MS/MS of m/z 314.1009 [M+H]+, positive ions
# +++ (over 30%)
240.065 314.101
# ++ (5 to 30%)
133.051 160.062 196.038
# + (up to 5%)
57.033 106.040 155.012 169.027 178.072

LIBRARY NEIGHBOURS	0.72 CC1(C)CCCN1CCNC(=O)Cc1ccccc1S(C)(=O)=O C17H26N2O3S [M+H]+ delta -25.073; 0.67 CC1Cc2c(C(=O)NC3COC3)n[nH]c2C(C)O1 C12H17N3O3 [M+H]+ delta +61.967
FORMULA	C12H16ClN5O3
FRAGMENTS	240.065 C9H11ClN5O+; 196.038 C7H7ClN5+; 160.062 C7H6N5+
RDBE	7
SMILES	OCC(O)Cn1cnc(Cl)c2nc(N3CCOCC3)nc1-2
INSTRUMENT	Orbitrap ID-X, MSn scans merged into one pseudo-MS2
COLLISION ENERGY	merged NCE 20/40/45/60
